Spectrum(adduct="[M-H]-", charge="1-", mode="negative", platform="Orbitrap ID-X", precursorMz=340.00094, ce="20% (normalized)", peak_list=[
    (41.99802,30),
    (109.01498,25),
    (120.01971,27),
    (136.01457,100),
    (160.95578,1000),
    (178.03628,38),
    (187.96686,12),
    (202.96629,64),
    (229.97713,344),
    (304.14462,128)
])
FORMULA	C12H9Cl2N5O3
NAME	4-{5-[1-(2,4-dichlorophenoxy)ethyl]-1,2,4-oxadiazol-3-yl}-1,2,5-oxadiazol-3-amine
SMILES	CC(Oc1ccc(Cl)cc1Cl)c1nc(-c2nonc2N)no1
